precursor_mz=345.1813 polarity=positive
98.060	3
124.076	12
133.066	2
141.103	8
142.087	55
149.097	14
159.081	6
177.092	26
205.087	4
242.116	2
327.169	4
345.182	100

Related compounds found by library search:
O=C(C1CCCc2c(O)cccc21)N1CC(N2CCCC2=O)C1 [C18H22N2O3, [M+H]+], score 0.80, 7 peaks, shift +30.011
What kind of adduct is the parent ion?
[M+H]+
Which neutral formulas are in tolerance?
C19H24N2O4 (+1.2 ppm), C10H23F3N8S (+6.3 ppm), C19H24F4O (-6.7 ppm); 51 CHNOPSFCl formulas within 10 ppm
Which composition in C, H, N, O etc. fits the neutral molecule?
C19H24N2O4
Detected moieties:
amide; lactam; alcohol; methoxy; benzene ring
Best-matching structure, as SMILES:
COc1ccc(C2(C(=O)N3CC(N4CCCC4=O)C3)CC(O)C2)cc1
MS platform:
Bruker timsTOF Pro 2
Collision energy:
20 eV
CCS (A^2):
183.4
